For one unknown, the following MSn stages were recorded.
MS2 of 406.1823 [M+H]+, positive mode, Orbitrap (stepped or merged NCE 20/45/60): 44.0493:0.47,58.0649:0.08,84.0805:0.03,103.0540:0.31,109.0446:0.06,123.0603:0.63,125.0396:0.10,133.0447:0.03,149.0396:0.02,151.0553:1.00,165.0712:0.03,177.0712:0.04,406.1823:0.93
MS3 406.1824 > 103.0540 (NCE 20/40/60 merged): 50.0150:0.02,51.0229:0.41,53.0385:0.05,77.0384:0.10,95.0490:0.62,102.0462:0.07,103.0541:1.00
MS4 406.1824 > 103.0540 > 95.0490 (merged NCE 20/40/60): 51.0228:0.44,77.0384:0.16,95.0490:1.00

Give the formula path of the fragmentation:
C22H26F2NO4+ -(C14H19F2NO4)-> C8H7+
Suggest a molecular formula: C22H25F2NO4. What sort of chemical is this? 1-benzopyrans. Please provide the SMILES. O1c2ccc(F)cc2CCC1C(O)CNCC(O)C1CCc2cc(F)ccc2O1. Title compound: Levonebivolol.
